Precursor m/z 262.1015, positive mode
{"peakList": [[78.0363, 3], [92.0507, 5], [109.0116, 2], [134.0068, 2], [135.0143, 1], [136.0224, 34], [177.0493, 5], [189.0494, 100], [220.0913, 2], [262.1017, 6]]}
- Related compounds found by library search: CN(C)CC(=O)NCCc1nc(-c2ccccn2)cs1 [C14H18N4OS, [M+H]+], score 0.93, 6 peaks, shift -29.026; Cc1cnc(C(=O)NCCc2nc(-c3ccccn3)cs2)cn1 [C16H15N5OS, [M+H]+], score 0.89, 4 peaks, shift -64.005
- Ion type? [M+H]+
- Formula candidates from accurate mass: C13H15N3OS (+2.5 ppm), C12H17ClFNO2 (+4.0 ppm), C18H12FN (-4.4 ppm), C8H15F4N3S (+7.4 ppm), C7H15ClF3N5 (-9.9 ppm); 24 CHNOPSFCl formulas within 10 ppm
- Formula: C13H15N3OS
- Contained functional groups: amide, pyridine, thiazole
- Predicted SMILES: c1(CCN(C)C(C)=O)nc(-c2ccccn2)cs1
- MS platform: Bruker timsTOF Pro 2
- Energy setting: 20/40/60 eV combined
- CCS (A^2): 151.9
